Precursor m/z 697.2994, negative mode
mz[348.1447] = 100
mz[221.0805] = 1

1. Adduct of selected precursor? [2M-H]-
2. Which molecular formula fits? C18H23NO6
3. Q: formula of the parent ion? C36H45N2O12-
4. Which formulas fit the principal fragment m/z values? 348.1447 C18H22NO6-
5. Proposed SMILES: CC(C)(C(=O)N1CCOC(CC(=O)O)C1)c1ccc2c(c1)OCCO2
6. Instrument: Bruker timsTOF Pro 2
7. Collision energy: 20 eV
8. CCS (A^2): 252.1
